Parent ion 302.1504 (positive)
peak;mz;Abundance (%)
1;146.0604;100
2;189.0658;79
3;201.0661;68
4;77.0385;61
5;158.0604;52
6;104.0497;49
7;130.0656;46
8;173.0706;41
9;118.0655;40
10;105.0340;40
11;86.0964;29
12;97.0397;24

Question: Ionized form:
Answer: [M+H]+
Question: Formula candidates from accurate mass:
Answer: C16H19N3O3 (+1.6 ppm), C14H21F2N3S (+2.3 ppm), C13H26ClF2NS (-3.8 ppm), C11H25F2N3S2 (-8.9 ppm); 31 CHNOPSFCl formulas within 10 ppm
Question: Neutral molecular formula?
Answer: C16H19N3O3
Question: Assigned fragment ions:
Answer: 201.0661 C11H9N2O2+; 189.0658 C10H9N2O2+; 146.0604 C9H8NO+
Question: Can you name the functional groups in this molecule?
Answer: amide; benzene ring; pyrimidine
Question: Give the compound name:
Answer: N-(2-methylpropyl)-2-[3-(pyrimidin-2-yloxy)phenoxy]acetamide
Question: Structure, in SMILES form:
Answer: CC(C)CNC(=O)COc1cccc(Oc2ncccn2)c1
Question: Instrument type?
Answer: Bruker timsTOF Pro 2
Question: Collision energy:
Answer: 40 eV
Question: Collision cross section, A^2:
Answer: 167.6
